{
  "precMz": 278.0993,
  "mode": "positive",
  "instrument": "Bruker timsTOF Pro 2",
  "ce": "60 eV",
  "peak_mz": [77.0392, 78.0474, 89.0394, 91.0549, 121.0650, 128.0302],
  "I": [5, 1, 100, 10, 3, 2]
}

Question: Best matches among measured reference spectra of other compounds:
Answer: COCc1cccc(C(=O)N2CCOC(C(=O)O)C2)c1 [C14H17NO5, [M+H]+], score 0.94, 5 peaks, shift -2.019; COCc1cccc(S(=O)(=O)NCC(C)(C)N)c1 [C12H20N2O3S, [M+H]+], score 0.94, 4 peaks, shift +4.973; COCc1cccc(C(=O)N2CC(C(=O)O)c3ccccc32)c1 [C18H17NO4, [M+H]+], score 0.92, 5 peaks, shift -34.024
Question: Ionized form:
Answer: [M+H]+
Question: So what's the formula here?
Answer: C15H13F2NO2
Question: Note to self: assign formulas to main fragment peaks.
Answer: 121.0650 C8H9O+
Question: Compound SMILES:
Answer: COCc1cccc(C(=O)Nc2ccc(F)c(F)c2)c1
Question: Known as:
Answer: N-(3,4-difluorophenyl)-3-(methoxymethyl)benzamide
